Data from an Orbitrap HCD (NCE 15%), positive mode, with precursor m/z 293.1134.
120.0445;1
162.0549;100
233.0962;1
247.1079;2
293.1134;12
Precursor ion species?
[M+H]+
Neutral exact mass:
292.1059
Possible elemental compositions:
C14H16N2O5 (+0.7 ppm), C14H22ClFOS (-0.9 ppm), C11H20ClF3O3 (+2.8 ppm), C17H21ClS (+3.0 ppm); 20 CHNOPSFCl formulas within 5 ppm
Based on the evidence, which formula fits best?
C14H16N2O5
Composition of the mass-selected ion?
C14H17N2O5+
Label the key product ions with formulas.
162.0549 C9H8NO2+
Write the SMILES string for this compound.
CC(=O)Nc1ccc(C(=O)N2CCOC(C(=O)O)C2)cc1
